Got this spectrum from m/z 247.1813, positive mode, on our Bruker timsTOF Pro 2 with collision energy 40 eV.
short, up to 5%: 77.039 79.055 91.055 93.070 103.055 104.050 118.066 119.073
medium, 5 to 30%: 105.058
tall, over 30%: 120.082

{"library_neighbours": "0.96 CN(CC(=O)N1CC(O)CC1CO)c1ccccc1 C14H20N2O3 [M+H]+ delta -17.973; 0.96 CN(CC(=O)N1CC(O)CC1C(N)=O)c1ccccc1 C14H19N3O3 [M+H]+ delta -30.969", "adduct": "[M+H]+", "formula": "C15H22N2O", "rdbe": "6", "name": "N-cyclohexyl-2-[methyl(phenyl)amino]acetamide", "smiles": "CN(CC(=O)NC1CCCCC1)c1ccccc1"}
